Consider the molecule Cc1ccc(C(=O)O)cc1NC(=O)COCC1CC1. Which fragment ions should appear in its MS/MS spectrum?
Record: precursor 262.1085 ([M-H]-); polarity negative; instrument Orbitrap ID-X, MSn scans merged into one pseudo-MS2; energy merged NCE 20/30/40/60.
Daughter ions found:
41.998:10 74.024:6 106.066:100 111.045:4 116.051:5 128.071:9 134.061:2 144.046:5 162.056:13 163.064:3 164.072:9 200.108:2 218.119:97 262.109:97
